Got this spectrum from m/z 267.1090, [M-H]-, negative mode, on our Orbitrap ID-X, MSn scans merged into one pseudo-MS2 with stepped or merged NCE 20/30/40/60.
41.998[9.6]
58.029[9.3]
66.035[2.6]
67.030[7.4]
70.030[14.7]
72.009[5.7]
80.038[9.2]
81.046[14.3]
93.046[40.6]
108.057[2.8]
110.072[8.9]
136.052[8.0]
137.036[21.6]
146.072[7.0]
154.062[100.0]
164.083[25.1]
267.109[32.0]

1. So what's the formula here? C11H16N4O4
2. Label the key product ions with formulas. 164.083 C8H10N3O-, 154.062 C6H8N3O2-, 137.036 C6H5N2O2-, 93.046 C5H5N2-, 70.030 C3H4NO-
3. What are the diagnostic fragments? 41.998 = cyanate
4. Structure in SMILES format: CC(=O)NCCC(=O)NC(Cc1cnc[nH]1)C(=O)O
5. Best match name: Acetylcarnosine
